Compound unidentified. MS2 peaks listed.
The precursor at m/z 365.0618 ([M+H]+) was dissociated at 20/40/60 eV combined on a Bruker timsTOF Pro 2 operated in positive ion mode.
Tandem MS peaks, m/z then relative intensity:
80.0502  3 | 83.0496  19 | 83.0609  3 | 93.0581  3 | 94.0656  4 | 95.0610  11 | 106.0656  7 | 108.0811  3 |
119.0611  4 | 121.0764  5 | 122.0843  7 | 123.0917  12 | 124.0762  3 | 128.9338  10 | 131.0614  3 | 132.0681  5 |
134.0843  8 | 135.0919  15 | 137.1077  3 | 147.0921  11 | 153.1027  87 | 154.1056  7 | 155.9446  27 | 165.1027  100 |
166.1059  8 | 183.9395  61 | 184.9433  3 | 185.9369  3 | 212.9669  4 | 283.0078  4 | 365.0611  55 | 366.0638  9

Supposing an [M+H]+ ion, M works out to 365.0618 - 1.0073 = 364.0545 Da.
Allowing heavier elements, C15H17BrN4O2 fits at +2.8 ppm (RDBE 9).
Main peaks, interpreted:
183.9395 C6H3BrNO+, loss of C9H15N3O
165.1027 C9H13N2O+, loss of C6H5BrN2O
155.9446 C5H3BrN+, loss of C10H15N3O2
153.1027 C8H13N2O+, loss of C7H5BrN2O
135.0919 C8H11N2+, loss of C7H7BrN2O2
123.0917 C7H11N2+, loss of C8H7BrN2O2
83.0496 C5H7O+, loss of C10H11BrN4O
Parts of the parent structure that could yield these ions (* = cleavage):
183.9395 *C(=O)c1ccncc1Br
165.1027 *CC1CCOC1c1ccnn1C
155.9446 *c1ccncc1Br
153.1027 *C1CCOC1c1ccnn1C
So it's Cn1nccc1C1OCCC1CNC(=O)c1ccncc1Br, which fits C15H17BrN4O2.
No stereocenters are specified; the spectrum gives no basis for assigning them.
